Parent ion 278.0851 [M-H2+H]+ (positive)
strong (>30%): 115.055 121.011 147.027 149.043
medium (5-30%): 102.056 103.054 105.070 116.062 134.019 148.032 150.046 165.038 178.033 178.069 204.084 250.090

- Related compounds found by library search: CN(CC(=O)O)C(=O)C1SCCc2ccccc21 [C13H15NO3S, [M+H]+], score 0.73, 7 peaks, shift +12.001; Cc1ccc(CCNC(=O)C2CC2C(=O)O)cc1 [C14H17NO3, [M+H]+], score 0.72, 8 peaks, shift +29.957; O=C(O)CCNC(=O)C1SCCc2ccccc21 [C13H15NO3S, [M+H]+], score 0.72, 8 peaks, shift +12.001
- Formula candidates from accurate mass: C14H17NO3S (+2.0 ppm), C13H20Cl2FN (-7.9 ppm), C14H14FNO4 (+10.0 ppm); 24 CHNOPSFCl formulas within 10 ppm
- Top-ranked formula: C14H17NO3S
- how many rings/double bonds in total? 7
- What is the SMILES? CC(C(=O)O)N(C)C(=O)C1SCCc2ccccc21
- Which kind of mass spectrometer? Bruker timsTOF Pro 2
- Energy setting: 40 eV
- Collision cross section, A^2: 158.3
